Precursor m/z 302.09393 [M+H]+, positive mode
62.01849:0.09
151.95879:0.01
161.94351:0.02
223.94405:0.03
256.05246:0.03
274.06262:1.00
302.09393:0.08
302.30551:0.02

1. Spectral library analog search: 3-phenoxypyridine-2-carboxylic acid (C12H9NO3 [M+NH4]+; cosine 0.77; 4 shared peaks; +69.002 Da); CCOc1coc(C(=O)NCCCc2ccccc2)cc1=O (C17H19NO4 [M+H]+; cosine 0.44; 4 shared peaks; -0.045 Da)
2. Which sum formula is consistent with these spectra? C15H12FN3O3
3. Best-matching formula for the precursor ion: C15H13FN3O3+
4. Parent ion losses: C2H4 (ethylene) to 274.06262; C2H6O (ethanol) to 256.05246
5. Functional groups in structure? ester; benzene ring; imidazole; aryl fluoride
6. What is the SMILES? C(=O)(OCC)c1cn2cc(-c3ccc(F)cc3)[nH]c(=O)c2n1
7. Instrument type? Orbitrap ID-X
8. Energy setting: 30% (normalized)
